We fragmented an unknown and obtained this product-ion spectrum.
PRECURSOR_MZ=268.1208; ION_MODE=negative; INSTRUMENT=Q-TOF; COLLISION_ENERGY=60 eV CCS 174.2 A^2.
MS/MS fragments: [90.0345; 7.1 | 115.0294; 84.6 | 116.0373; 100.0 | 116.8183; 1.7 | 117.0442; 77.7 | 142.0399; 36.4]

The [M-H]- assignment implies a neutral mass of 268.1208 + 1.0073 = 269.1281 Da.
16 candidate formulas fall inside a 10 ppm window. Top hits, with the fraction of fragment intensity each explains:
C6H17ClFN9 +0.5 ppm, 85%
C14H15N5O +1.5 ppm, 99%
C11H16FN5O2 -2.7 ppm, 88%
C12H20N3O2P -4.6 ppm, 88%
Best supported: C14H15N5O, mass error +1.5 ppm, RDBE 10.
Peak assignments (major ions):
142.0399 C8H4N3-, loss of C6H10N2O
117.0442 C7H5N2-, loss of C7H9N3O
116.0373 C7H4N2-, loss of C7H10N3O
115.0294 C7H3N2-, loss of C7H11N3O
90.0345 C6H4N-, loss of C8H10N4O
Compound: Cc1c(CNC(=O)c2ccc3[nH]cnc3c2)cnn1C; Formula: C14H15N5O
